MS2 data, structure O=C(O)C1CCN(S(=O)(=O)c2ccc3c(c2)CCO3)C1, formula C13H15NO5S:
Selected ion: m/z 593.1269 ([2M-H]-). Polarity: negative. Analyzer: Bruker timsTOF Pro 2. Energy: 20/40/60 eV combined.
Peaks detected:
mass  Abund (%)  Ion
296.060  100  C13H14NO5S-
252.070  68  C12H14NO3S-
198.023  8  C8H8NO3S-
183.012  4  C8H7O3S-
